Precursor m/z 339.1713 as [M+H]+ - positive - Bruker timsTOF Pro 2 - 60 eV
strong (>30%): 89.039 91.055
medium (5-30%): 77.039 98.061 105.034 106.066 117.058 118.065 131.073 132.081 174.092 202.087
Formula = C20H22N2O3
Smiles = COc1ccc(C)cc1NC(=O)c1ccc(CN2CCCC2=O)cc1
Name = N-(2-methoxy-5-methylphenyl)-4-[(2-oxopyrrolidin-1-yl)methyl]benzamide
